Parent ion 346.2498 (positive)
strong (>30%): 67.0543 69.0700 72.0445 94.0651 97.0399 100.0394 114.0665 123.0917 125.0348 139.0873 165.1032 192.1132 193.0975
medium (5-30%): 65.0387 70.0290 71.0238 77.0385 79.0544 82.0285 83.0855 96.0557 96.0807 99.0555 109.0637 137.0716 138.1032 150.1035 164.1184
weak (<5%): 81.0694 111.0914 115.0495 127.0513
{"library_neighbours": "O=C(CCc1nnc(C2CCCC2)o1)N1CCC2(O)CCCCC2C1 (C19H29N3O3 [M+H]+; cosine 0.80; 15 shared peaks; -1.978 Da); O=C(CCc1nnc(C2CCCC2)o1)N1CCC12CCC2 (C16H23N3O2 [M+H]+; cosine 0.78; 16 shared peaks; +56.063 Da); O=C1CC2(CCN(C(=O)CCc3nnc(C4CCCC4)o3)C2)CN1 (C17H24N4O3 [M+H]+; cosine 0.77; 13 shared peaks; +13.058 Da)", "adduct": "[M+H]+", "candidate_formulas": "C18H36NO3P (-2.2 ppm), C20H31N3O2 (+2.6 ppm), C13H28FN9O (+7.1 ppm), C17H35N3O2S (-7.2 ppm), C17H32F5N (-8.6 ppm); 14 CHNOPSFCl formulas within 10 ppm", "formula": "C20H31N3O2", "fragments": "193.0975 C10H13N2O2+, 125.0348 C5H5N2O2+, 94.0651 C6H8N+, 69.0700 C5H9+, 67.0543 C5H7+", "groups": "amide", "smiles": "O=C(CCc1nnc(C2CCCC2)o1)N(CC1CC1)C1CCCCC1", "instrument": "Bruker timsTOF Pro 2", "collision_energy": "60 eV", "ccs": "195.9"}
